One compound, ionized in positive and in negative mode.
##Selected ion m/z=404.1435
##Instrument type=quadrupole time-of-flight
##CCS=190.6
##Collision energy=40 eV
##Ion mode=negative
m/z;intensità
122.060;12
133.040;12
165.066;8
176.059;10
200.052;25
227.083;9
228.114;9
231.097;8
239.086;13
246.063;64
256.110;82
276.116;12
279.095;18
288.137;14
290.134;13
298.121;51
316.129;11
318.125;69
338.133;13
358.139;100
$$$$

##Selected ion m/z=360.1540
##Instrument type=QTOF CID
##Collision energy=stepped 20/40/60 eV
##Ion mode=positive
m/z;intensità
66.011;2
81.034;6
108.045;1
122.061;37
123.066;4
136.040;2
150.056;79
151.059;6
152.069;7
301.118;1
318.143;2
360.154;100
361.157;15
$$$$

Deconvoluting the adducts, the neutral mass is 359.1453 from 404.1435 as [M+HCOO]-; 359.1467 from 360.1540 as [M+H]+.
Question: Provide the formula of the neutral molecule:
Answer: C16H20F3N3O3
Question: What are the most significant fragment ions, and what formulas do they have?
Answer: from the [M+H]+ precursor, 152.069 C6H9F3N+; 122.061 C7H8NO+
Question: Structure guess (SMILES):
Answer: COc1cc(C(=O)N2CC(NC(C)=O)CCC2C(F)(F)F)cc(C)n1
Question: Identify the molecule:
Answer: N-[1-(2-methoxy-6-methylpyridine-4-carbonyl)-6-(trifluoromethyl)piperidin-3-yl]acetamide
